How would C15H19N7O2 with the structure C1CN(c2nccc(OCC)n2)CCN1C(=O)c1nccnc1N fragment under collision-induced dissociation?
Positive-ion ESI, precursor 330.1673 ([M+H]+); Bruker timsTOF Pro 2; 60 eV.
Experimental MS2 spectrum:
<pre>
'67.031','4'
'94.041','99'
'95.025','11'
'96.045','10'
'110.072','8'
'112.052','4'
'121.041','5'
'121.052','20'
'122.036','4'
'138.067','100'
'164.083','10'
'165.079','5'
</pre>
